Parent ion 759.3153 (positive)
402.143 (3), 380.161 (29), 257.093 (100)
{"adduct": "[2M+H]+", "neutral_mass": "379.1532", "formula": "C21H21N3O4", "smiles": "COc1cccc(NC(=O)c2cccc(NC(=O)Cc3c(C)noc3C)c2)c1", "name": "3-[2-(3,5-dimethyl-1,2-oxazol-4-yl)acetamido]-N-(3-methoxyphenyl)benzamide", "instrument": "Bruker timsTOF Pro 2", "collision_energy": "40 eV", "ccs": "275.7"}
